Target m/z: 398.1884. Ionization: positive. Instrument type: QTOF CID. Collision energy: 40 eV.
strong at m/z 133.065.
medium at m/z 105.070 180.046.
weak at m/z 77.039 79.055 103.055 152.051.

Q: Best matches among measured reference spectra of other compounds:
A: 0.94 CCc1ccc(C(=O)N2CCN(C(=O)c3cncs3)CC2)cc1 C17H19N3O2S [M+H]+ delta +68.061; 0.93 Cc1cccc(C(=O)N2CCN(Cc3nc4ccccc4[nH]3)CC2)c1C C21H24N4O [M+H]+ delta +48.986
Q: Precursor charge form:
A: [M+H]+
Q: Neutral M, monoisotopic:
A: 397.1802
Q: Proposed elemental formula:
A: C22H24FN3O3
Q: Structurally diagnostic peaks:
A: 77.039 = phenyl
Q: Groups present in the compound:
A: amide, benzene ring, piperazine, aryl fluoride
Q: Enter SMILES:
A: N1(C(=O)c2cc(NC(C)=O)ccc2F)CCN(C(=O)c2ccc(CC)cc2)CC1
Q: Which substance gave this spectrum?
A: N-{3-[4-(4-ethylbenzoyl)piperazine-1-carbonyl]-4-fluorophenyl}acetamide
